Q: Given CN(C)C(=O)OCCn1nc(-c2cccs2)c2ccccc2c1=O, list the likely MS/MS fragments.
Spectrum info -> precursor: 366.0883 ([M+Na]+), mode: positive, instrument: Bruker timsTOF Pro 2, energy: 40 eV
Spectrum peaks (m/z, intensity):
HIGH (above 30% of base peak): m/z 255.0580 [C14H11N2OS+]
MID (5-30%): m/z 130.0291 [C8H4NO+], 221.0736, 222.0784, 238.0335 [C14H8NOS+]
LOW (below 5%): m/z 239.0323, 240.0355, 257.0567
CCS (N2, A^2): 191.2
